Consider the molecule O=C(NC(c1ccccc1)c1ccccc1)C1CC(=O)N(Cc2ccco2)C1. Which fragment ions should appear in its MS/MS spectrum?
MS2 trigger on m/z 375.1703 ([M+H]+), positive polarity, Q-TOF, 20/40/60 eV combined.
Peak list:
81.0337: 24; 152.0630: 15; 165.0708: 15; 167.0865: 100
